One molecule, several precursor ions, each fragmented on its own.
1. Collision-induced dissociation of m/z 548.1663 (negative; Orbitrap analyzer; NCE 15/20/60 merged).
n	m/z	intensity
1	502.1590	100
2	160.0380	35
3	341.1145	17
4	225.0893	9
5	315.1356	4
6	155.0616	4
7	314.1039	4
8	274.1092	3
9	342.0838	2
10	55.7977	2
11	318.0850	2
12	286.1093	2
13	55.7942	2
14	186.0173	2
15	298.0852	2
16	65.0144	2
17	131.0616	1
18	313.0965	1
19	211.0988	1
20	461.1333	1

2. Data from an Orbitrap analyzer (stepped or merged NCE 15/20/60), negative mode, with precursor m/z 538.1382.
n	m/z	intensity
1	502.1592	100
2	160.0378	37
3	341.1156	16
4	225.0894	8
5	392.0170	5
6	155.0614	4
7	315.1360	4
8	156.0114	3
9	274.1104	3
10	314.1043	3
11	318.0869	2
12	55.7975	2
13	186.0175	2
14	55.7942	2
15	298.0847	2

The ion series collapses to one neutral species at 503.1681 from 548.1663 as [M+HCOO]-, 503.1688 from 538.1382 as [M+Cl]-.
formula	C26H20F3N7O
fragments	from the [M+Cl]- precursor, 502.1592 C26H19F3N7O-, 341.1156 C19H13N6O-, 315.1360 C18H15N6-, 225.0894 C11H9N6-
class	Benzene and substituted derivatives / Anilides
smiles	Cc1ccc(C(=O)Nc2cccc(C(F)(F)F)c2)cc1Nc1nc(-c2cccnc2)nc2c1cnn2C
name	NVP-BHG712
